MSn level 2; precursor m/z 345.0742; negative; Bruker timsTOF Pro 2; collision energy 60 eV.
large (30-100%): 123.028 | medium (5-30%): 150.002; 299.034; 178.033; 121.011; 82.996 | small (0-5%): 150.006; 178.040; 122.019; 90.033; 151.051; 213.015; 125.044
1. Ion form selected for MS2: [M-H]-
2. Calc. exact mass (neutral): 346.0810
3. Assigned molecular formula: C17H18N2O2S2
4. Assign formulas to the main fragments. 299.034 C15H11N2OS2-, 150.002 C7H4NOS-, 123.028 C7H7S-
5. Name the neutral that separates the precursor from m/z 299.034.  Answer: C2H6O
6. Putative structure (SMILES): NC(=O)c1c(NC(=O)c2cc3c(s2)CCC3)sc2c1CCCC2
